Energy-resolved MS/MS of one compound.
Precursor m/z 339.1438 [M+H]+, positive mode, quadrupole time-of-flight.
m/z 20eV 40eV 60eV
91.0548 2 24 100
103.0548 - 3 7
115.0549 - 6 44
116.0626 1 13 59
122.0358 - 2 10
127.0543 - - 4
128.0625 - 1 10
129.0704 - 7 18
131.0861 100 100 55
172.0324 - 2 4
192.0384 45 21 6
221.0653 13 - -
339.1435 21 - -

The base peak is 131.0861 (C10H11+) when the collision energy is low and 91.0548 (C7H7+) when it is high.
Fragments	221.0653 C7H8F3N4O+, 192.0384 C6H5F3N3O+, 131.0861 C10H11+, 129.0704 C10H9+, 91.0548 C7H7+
Formula	C16H17F3N4O
Smiles	O=C(NCc1ccc(C2CC2)cc1)Nc1cnn(CC(F)(F)F)c1
